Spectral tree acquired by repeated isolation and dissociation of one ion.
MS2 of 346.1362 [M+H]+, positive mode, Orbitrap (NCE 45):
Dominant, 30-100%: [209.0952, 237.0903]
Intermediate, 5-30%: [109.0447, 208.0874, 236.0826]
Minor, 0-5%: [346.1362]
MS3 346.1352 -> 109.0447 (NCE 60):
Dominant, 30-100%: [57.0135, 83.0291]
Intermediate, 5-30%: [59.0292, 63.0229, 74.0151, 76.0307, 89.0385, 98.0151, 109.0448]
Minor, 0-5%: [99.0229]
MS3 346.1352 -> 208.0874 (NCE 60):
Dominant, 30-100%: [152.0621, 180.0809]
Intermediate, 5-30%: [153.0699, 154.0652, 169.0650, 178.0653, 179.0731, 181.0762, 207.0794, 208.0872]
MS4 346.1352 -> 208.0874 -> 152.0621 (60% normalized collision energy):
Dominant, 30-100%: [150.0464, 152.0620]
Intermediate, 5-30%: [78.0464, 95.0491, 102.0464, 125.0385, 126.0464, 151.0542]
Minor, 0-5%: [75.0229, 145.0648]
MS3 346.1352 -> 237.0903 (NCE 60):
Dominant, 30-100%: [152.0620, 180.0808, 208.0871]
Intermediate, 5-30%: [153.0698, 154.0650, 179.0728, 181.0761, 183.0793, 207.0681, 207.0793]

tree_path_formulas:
C21H17FN3O+ -(C14H11N3O)-> C7H6F+
C21H17FN3O+ -(C8H7FO)-> C13H10N3+ -(CH2N3)-> C12H8+
C21H17FN3O+ -(C7H6F)-> C14H11N3O+
{"formula": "C21H16FN3O", "smiles": "Fc1ccc(COc2cccc(-c3[nH]ncc3-c3ccncc3)c2)cc1", "name": "LolCDE-IN-1"}
